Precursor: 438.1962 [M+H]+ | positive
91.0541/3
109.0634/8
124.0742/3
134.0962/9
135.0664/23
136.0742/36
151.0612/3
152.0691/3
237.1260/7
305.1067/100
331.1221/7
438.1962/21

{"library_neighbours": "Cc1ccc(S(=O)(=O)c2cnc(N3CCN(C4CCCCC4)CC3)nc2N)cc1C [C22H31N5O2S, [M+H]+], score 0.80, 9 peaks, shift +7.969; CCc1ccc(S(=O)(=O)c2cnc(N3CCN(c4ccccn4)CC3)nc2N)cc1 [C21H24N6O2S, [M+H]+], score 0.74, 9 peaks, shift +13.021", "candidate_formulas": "C23H27N5O2S (+0.9 ppm), C13H33FN5O6PS (+3.7 ppm), C15H32FNO12 (-4.4 ppm), C20H33F2NO3S2 (+4.4 ppm); 78 CHNOPSFCl formulas within 5 ppm", "formula": "C23H27N5O2S", "fragments": "305.1067 C14H17N4O2S+, 136.0742 C6H8N4+, 135.0664 C6H7N4+", "smiles": "N1(c2ncc(S(=O)(=O)c3ccc(C)c(C)c3)c(N)n2)CCN(c2cccc(C)c2)CC1", "instrument": "Orbitrap ID-X, MSn scans merged into one pseudo-MS2", "collision_energy": "stepped or merged NCE 20/40/45/60"}
